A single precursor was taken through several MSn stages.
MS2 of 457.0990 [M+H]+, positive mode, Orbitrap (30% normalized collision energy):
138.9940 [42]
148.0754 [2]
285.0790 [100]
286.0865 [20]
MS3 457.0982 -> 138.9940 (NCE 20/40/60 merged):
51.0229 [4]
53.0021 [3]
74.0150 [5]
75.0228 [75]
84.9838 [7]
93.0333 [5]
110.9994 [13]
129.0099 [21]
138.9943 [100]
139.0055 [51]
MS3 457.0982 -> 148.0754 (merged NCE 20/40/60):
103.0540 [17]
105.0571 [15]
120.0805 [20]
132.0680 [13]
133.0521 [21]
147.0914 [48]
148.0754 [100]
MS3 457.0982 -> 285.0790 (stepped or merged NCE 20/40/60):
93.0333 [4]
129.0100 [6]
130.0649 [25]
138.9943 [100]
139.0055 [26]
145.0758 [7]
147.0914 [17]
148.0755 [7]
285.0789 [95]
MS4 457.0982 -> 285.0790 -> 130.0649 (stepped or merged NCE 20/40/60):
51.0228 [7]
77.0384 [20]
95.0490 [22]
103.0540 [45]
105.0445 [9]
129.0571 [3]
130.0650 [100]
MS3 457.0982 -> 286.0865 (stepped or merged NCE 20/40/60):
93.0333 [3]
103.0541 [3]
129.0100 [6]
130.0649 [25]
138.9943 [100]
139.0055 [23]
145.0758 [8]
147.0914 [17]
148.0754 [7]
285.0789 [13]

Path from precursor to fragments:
C23H22ClN2O4S+ -(C16H18N2O3S)-> C7H4ClO+
C23H22ClN2O4S+ -(C14H12ClNO3S)-> C9H10NO+
C23H22ClN2O4S+ -(C7H8O3S)-> C16H14ClN2O+ -(C7H6ClNO)-> C9H8N+
FORMULA: C23H21ClN2O4S
SMILES: COc1ccc(S(=O)(=O)N2CCCc3cc(NC(=O)c4ccccc4Cl)ccc32)cc1
